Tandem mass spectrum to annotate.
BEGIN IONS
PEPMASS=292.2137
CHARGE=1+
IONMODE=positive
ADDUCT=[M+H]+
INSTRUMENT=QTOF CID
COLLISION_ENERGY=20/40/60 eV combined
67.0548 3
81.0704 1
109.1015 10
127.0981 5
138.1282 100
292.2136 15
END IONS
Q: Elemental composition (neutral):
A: C15H25N5O
Q: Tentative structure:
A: CN(Cc1cn(C)nn1)C(=O)C1NCCC2CCCCC21
